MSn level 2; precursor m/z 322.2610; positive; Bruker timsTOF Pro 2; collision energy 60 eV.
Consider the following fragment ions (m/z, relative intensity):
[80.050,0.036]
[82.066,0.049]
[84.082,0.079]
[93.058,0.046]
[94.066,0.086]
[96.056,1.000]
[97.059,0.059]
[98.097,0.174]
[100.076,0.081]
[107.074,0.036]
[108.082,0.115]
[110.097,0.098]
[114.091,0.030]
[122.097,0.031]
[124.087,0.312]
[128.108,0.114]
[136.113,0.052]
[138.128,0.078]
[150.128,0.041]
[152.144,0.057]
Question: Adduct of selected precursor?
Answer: [M+H]+
Question: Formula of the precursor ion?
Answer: C17H32N5O+
Question: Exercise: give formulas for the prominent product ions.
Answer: 124.087 C6H10N3+, 98.097 C6H12N+, 96.056 C4H6N3+
Question: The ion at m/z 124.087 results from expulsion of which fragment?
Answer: C11H22N2O
Question: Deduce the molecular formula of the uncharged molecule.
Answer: C17H31N5O
Question: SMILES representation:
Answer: CCn1nnc(C)c1CN1CCC(O)(CN2CCCCC2)CC1
Question: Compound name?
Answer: 1-[(1-ethyl-4-methyl-1H-1,2,3-triazol-5-yl)methyl]-4-[(piperidin-1-yl)methyl]piperidin-4-ol
